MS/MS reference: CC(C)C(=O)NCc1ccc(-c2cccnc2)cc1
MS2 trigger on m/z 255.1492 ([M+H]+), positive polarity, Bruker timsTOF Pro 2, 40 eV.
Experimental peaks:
155.0731 63 C11H9N+
156.0805 48 C11H10N+
167.0731 37 C12H9N+
168.0810 153 C12H10N+
169.0890 999 C12H11N+
182.0945 51
183.0921 479 C12H11N2+
239.1174 21 C15H15N2O+
255.1499 277 C16H19N2O+
